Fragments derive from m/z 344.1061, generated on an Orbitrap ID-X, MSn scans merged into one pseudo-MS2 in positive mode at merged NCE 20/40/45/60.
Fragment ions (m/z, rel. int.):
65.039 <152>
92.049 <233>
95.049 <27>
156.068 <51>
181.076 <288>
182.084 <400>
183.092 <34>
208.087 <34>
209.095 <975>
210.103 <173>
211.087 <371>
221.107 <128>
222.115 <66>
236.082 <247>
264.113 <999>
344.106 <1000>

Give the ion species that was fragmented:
[M+H]+
Identify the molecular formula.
C17H17N3O3S
Which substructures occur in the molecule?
amide; sulfone; benzene ring; imidazole
Molecular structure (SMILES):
CS(=O)(=O)CCC(=O)Nc1ccc(-n2cnc3ccccc32)cc1
